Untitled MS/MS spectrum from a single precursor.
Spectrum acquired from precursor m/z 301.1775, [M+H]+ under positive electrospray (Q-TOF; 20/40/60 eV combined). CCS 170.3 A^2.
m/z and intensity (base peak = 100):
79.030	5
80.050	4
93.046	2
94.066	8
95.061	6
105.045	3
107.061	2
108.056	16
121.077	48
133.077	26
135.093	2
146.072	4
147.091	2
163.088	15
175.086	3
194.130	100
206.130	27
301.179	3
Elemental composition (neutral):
C15H20N6O
Proposed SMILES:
CN1C(=O)CCC(CNc2cnccn2)C1c1cnn(C)c1
